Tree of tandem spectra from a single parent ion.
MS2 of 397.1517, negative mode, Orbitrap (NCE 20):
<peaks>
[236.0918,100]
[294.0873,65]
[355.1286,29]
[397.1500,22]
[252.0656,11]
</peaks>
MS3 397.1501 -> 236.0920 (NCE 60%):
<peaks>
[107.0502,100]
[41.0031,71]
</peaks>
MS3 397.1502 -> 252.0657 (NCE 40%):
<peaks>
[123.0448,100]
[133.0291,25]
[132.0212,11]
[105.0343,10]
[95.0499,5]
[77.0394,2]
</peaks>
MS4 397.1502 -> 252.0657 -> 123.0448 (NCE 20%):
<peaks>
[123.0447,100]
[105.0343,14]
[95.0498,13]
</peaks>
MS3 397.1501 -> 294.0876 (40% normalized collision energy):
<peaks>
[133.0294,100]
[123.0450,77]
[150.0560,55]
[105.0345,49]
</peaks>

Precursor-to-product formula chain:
C20H21N4O5- -(C8H7N3O)-> C12H14NO4-
C20H21N4O5- -(C4H9NO2)-> C16H12N3O3-
{"adduct": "[M-H]-", "formula": "C20H22N4O5", "class": "Phenylpropanoids and polyketides / Depsides and depsidones", "smiles": "CN(C)C(=O)COC(=O)Cc1ccc(OC(=O)c2ccc(N=C(N)N)cc2)cc1", "name": "Camostat Mesilate"}
